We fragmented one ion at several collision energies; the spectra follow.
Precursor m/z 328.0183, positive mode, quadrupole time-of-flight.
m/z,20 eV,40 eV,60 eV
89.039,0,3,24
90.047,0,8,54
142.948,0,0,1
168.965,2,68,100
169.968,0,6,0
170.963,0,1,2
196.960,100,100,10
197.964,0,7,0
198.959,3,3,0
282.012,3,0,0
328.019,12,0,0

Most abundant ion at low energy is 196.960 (C8H6BrO+); at high energy it is 168.965 (C7H6Br+).
Adduct	[M+H]+
Fragments	196.960 C8H6BrO+, 168.965 C7H6Br+, 90.047 C7H6+, 89.039 C7H5+
Formula	C13H14BrNO4
Smiles	Cc1ccc(Br)cc1C(=O)N1CCOC(C(=O)O)C1
